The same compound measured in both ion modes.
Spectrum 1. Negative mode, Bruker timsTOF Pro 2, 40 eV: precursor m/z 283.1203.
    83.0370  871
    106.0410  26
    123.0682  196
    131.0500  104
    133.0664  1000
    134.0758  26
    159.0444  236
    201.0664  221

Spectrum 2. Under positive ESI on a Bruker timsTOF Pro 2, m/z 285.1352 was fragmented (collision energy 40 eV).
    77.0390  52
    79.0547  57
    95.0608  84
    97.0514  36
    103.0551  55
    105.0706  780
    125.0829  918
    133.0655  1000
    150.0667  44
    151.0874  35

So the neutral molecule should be 284.1276 from 283.1203 as [M-H]-; 284.1279 from 285.1352 as [M+H]+.
1. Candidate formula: C15H16N4O2
2. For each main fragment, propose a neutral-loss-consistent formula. from the [M+H]+ precursor, 133.0655 C9H9O+; 125.0829 C5H9N4+; 105.0706 C8H9+; 103.0551 C8H7+; 79.0547 C6H7+
3. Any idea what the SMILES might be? O=C(Nc1nncn1C1CC1)C1CCOc2ccccc21
